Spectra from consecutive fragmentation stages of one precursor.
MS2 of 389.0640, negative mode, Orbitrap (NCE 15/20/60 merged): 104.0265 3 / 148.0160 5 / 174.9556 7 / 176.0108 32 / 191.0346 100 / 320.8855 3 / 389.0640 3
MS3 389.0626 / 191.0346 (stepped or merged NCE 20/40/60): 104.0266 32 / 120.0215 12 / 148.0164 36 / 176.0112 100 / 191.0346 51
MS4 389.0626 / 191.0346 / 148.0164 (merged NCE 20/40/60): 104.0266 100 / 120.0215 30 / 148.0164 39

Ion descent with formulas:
C16H18ClO9-, minus C6H11ClO5 gives C10H7O4-, minus C2H3O gives C8H4O3-
Name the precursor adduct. [M+Cl]-. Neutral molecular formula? C16H18O9. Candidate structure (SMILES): COc1cc2ccc(=O)oc2cc1OC1OC(CO)C(O)C(O)C1O. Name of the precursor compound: Scopolin.
